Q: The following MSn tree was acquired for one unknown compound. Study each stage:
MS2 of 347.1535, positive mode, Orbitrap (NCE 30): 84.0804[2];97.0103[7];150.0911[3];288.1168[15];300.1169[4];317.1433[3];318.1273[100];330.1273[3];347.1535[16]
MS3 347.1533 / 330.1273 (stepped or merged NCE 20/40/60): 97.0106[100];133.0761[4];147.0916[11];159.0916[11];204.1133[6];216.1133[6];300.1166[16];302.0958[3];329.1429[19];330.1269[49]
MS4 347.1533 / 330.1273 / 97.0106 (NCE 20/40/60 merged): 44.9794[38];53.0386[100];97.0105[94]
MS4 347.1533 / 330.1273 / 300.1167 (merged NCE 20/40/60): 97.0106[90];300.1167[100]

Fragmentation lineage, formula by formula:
C17H23N4O2S+, minus H3N gives C17H20N3O2S+, minus C12H15N3O2 gives C5H5S+
C17H23N4O2S+, minus H3N gives C17H20N3O2S+, minus CH2O gives C16H18N3OS+
Question: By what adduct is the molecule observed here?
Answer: [M+H]+
Question: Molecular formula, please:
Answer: C17H22N4O2S
Question: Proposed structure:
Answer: O=C(CN1CCc2[nH]cnc2C12CCOCC2)NCc1cccs1
